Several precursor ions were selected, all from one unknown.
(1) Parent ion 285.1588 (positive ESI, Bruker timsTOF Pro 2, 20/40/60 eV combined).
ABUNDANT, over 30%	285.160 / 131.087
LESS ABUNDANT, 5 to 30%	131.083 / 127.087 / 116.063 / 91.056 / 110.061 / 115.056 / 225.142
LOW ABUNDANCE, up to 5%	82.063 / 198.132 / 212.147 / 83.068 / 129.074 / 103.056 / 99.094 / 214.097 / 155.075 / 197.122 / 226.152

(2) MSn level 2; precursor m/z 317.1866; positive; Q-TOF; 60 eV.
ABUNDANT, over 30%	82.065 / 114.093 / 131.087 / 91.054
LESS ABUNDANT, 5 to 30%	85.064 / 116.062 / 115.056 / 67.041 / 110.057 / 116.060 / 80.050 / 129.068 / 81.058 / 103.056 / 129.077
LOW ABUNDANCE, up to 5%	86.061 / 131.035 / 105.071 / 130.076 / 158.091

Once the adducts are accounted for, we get 316.1777 from 285.1588 as [M+H-CH3OH]+, 316.1793 from 317.1866 as [M+H]+.
formula	C18H24N2O3
fragments	from the [M+H-CH3OH]+ precursor, 131.087 C10H11+, 131.083 C5H11N2O2+, 127.087 C6H11N2O+, 116.063 C9H8+, 91.056 C7H7+
smiles	COCC1(C(N)=O)CCCN1C(=O)Cc1ccc2c(c1)CCC2
